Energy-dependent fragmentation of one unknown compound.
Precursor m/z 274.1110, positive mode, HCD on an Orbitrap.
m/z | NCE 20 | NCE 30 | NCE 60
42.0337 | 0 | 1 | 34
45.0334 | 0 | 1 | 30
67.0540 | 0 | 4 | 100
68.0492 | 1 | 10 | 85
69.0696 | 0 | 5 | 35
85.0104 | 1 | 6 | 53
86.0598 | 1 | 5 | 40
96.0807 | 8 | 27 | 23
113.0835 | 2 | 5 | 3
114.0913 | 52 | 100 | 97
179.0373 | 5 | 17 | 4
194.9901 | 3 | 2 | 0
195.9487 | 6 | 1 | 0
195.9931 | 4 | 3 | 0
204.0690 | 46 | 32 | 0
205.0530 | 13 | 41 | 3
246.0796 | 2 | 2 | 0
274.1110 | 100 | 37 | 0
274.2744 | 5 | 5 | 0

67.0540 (C5H7+) becomes the base peak at high energy, while 274.1110 (C12H20NO4S+) holds that role at low energy.
Which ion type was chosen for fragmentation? [M+H]+
Peak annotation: 205.0530 C8H13O4S+, 204.0690 C8H14NO3S+, 114.0913 C6H12NO+, 96.0807 C6H10N+, 86.0598 C4H8NO+, 85.0104 C4H5S+, 69.0696 C5H9+, 68.0492 C4H6N+
Which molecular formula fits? C12H19NO4S
Inferred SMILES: O=C(C1CCCCS1(=O)=O)N1CCOCC12CC2
